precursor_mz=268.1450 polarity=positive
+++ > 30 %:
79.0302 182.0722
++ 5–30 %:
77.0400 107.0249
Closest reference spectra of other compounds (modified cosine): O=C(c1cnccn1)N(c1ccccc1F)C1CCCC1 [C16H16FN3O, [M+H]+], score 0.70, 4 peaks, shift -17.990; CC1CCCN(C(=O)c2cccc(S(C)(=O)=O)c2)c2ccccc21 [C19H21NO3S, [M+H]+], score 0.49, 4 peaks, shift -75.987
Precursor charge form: [M+H]+
Candidate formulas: C16H17N3O (+2.1 ppm), C11H17F4N3 (+7.0 ppm), C11H23FNO3P (-8.4 ppm), C12H23ClFNO2 (-9.0 ppm); 11 CHNOPSFCl formulas within 10 ppm
What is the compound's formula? C16H17N3O
Give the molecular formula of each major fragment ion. 182.0722 C11H8N3+, 107.0249 C5H3N2O+, 79.0302 C4H3N2+, 77.0400 C6H5+
What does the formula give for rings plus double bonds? 10
Functional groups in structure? amide; benzene ring
Annotation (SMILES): O=C(c1cnccn1)N(c1ccccc1)C1CCCC1
Which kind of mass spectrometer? Bruker timsTOF Pro 2
Energy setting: 40 eV
CCS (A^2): 158.7
